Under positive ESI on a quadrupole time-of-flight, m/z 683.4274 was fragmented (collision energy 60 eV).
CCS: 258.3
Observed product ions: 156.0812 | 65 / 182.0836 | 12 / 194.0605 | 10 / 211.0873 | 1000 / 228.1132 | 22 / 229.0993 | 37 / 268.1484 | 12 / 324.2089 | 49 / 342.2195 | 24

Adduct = [2M+H]+
Neutral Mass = 341.2103
Formula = C20H27N3O2
Fragments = 324.2089 C20H26N3O+, 211.0873 C13H11N2O+, 156.0812 C11H10N+
Smiles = c1cc(NCc2ccccn2)cc(C(=O)NC(CC)C(O)C(C)C)c1
